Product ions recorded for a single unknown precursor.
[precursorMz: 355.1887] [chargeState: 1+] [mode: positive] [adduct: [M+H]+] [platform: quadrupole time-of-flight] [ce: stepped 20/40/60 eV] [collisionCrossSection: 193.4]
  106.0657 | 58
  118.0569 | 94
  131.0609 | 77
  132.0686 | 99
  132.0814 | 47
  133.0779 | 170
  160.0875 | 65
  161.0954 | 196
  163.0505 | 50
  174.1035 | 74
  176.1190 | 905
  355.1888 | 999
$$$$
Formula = C18H22N6O2
Smiles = CNC(=O)c1ccc(C(=O)N2CCCC2c2ccc(N(C)C)nn2)cn1
